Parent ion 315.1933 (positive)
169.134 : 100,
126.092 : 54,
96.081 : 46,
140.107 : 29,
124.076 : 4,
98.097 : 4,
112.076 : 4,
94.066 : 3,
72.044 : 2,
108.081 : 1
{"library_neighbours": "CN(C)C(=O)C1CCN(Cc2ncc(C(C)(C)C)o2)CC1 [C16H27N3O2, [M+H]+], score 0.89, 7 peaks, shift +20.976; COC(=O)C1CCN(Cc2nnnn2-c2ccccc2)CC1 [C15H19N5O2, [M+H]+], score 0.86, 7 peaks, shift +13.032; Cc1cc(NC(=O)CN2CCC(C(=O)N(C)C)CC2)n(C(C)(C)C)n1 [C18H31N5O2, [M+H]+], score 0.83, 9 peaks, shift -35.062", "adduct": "[M+H]+", "neutral_mass": "314.1855", "formula": "C16H22N6O", "precursor_ion": "C16H23N6O+", "fragments": "169.134 C9H17N2O+; 126.092 C7H12NO+; 96.081 C6H10N+", "groups": "amide, tertiary amine, benzene ring, piperidine", "smiles": "CCNC(=O)C1CCN(Cc2nnnn2-c2ccccc2)CC1", "instrument": "Bruker timsTOF Pro 2", "collision_energy": "40 eV", "ccs": "179.3"}
